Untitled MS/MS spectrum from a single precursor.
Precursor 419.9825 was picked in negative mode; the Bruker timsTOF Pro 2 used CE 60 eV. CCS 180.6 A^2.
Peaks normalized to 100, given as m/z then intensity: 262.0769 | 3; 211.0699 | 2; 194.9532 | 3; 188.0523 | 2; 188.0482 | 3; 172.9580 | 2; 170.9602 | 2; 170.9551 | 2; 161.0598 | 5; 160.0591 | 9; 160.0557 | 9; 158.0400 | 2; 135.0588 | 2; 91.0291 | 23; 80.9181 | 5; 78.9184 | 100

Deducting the [M-H]- adduct from the precursor gives 419.9825 + 1.0073 = 420.9898 Da.
Elemental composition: C17H13BrFN3O2S, +0.4 ppm, RDBE 12.
MS2 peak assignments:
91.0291 C5H3N2-, loss of C12H9BrFNO2S
78.9184 Br-, loss of C17H12FN3O2S; bromide
Q: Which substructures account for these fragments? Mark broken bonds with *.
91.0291 *Nc1ccncc1*
So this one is N-(3-bromopyridin-4-yl)-2-[4-(4-fluorophenyl)-5-methyl-2-oxo-2,3-dihydro-1,3-thiazol-3-yl]acetamide, C17H13BrFN3O2S, with SMILES Cc1sc(=O)n(CC(=O)Nc2ccncc2Br)c1-c1ccc(F)cc1.
